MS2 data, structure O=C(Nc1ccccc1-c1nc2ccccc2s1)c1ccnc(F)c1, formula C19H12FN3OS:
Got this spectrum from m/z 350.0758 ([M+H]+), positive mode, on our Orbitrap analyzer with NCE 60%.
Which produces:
Peak m/z: 114.0346, 124.0190, 209.0289, 96.0239, 210.0366
RelativeIntensity: 100, 87, 36, 31, 22
